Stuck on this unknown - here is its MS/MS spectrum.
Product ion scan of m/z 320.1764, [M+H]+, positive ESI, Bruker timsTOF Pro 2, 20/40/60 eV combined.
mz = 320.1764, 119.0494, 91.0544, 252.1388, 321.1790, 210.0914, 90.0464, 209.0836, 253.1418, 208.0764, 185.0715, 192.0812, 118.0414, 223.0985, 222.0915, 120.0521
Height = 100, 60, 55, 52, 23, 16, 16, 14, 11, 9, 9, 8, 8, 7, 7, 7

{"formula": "C20H21N3O", "smiles": "CCCc1ccccc1NC(=O)c1cccc(Cn2ccnc2)c1"}
